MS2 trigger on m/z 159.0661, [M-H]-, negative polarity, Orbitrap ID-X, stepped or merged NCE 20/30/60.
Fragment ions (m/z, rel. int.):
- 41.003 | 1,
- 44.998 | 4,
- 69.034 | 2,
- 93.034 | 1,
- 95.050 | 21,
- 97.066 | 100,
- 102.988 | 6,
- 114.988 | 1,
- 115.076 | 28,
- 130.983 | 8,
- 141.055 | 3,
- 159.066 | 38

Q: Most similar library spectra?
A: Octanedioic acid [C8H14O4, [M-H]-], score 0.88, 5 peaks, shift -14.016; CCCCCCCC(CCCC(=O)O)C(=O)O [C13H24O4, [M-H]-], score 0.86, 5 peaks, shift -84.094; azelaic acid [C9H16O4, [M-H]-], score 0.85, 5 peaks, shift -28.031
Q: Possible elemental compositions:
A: C7H12O4 (-1.1 ppm)
Q: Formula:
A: C7H12O4
Q: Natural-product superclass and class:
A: Fatty acids / Fatty Acids and Conjugates
Q: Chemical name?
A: pimelic acid
Q: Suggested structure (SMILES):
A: O=C(O)CCCCCC(=O)O
Q: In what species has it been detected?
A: Caenorhabditis elegans
